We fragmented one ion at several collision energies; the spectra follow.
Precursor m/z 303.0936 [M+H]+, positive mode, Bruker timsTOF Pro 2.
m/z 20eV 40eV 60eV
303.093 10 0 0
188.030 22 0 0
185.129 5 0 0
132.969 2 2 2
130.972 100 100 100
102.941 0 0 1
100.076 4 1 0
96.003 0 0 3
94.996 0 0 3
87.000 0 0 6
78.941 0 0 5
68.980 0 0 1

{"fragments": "188.030 C8H11ClNS+, 130.972 C5H4ClS+", "formula": "C13H19ClN2O2S", "smiles": "CCC(NCc1sccc1Cl)C(=O)N1CCOCC1"}
